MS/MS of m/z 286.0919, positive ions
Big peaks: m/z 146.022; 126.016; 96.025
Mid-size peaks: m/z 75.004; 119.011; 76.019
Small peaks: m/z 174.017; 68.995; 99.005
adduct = [M+H]+
formula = C11H10F3N5O
smiles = Cc1nc(NC(=O)c2ccc(C(F)(F)F)nc2)n(C)n1
instrument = Bruker timsTOF Pro 2
collision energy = 60 eV
ccs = 162.7
